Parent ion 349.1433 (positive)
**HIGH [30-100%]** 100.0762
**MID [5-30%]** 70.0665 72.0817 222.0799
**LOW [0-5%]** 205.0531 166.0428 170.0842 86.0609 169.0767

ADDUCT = [M+H]+
NEUTRAL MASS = 348.1353
CANDIDATE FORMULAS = C12H24ClF3N4S (-0.6 ppm), C17H21ClN4O2 (+2.1 ppm), C15H25FN2O2S2 (+5.4 ppm); 83 CHNOPSFCl formulas within 10 ppm
FORMULA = C17H21ClN4O2
RDBE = 9
SMILES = CCc1c(NC(=O)C2CN(C)CCO2)cnn1-c1cccc(Cl)c1
INSTRUMENT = Bruker timsTOF Pro 2
COLLISION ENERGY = 40 eV
CCS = 199.7
